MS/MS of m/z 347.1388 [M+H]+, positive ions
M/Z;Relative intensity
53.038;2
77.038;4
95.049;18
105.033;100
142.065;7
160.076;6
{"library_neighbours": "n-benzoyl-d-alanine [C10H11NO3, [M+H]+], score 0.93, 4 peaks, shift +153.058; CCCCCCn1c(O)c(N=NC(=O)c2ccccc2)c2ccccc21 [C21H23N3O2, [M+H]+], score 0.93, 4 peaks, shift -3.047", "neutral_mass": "346.1317", "candidate_formulas": "C21H18N2O3 (-0.6 ppm), C12H20FN6O3P (-1.0 ppm), C13H20ClFN6O2 (-1.5 ppm), C15H29Cl2FOS (+4.3 ppm); 39 CHNOPSFCl formulas within 5 ppm", "formula": "C21H18N2O3", "precursor_ion": "C21H19N2O3+", "fragments": "160.076 C10H10NO+; 142.065 C10H8N+; 105.033 C7H5O+", "diagnostic_ions": "105.033 = benzoyl, 77.038 = phenyl", "groups": "ester, amide, nitrile, benzene ring", "smiles": "C(#N)C1(CC(=O)OCC)c2ccccc2C=CN1C(=O)c1ccccc1", "instrument": "Orbitrap ID-X", "collision_energy": "60% (normalized)"}
